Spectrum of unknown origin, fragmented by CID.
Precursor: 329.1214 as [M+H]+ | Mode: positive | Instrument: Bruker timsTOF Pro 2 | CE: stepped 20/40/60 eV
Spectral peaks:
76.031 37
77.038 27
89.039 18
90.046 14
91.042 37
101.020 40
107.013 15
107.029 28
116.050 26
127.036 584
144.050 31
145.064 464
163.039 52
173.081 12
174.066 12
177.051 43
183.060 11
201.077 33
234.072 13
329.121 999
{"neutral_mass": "328.1136", "precursor_ion": "C17H15F2N4O+", "formula": "C17H14F2N4O", "rdbe": "12", "smiles": "c1(CN(C)C(=O)c2cccc(-n3ccnn3)c2)ccc(F)c(F)c1"}
